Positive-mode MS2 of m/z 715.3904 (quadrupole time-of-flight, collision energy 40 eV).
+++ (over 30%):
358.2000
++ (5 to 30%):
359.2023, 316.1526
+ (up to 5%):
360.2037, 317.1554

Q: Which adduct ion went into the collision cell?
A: [2M+H]+
Q: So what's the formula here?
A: C17H23N7O2
Q: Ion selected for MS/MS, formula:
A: C34H47N14O4+
Q: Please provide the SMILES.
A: O=c1n(C)c(N2CCC(c3nncn3C(C)C)CC2)c(C#N)c(=O)n1C
